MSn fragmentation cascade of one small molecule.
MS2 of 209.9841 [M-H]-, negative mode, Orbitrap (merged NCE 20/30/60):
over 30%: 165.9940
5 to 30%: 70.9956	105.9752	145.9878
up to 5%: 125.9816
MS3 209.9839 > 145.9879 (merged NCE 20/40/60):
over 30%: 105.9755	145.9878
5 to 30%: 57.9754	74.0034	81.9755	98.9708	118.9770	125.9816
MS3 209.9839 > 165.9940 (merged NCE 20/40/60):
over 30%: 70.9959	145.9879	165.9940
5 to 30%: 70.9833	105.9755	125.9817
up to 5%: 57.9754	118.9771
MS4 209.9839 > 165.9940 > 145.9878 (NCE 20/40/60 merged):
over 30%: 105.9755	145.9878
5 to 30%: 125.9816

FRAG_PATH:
C6H3F3NO2S- -(CHFO2)-> C5H2F2NS-
C6H3F3NO2S- -(CO2)-> C5H3F3NS- -(FH)-> C5H2F2NS-
- Which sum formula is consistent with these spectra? C6H4F3NO2S
- Please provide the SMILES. O=C(O)Cc1nc(C(F)(F)F)cs1
- What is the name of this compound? 2-[4-(trifluoromethyl)-1,3-thiazol-2-yl]acetic acid
